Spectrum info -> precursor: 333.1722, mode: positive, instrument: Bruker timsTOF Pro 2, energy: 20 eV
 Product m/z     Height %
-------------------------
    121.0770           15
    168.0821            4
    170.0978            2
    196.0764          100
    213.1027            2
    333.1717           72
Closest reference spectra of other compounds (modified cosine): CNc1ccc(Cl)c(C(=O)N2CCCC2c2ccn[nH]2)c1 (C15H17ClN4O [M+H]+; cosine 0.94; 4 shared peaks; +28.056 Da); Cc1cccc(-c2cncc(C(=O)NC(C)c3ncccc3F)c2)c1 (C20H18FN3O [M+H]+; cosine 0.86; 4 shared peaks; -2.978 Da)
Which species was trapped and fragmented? [M+H]+
Which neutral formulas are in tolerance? C17H29FOS2 (+1.6 ppm), C9H25FN6O4S (+2.2 ppm), C11H27Cl2FN6 (-2.7 ppm), C20H20N4O (+3.6 ppm), C16H26ClFN2O2 (-5.3 ppm); 40 CHNOPSFCl formulas within 10 ppm
Molecular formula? C20H20N4O
Assign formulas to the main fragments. 196.0764 C13H10NO+; 168.0821 C12H10N+; 121.0770 C7H9N2+
What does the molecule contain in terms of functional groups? amide, aniline nitrogen, benzene ring, pyrazole
Predicted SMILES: O=C(NC1CCc2[nH]ncc2C1)c1cccc(Nc2ccccc2)c1
Compound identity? 3-(phenylamino)-N-(4,5,6,7-tetrahydro-1H-indazol-5-yl)benzamide
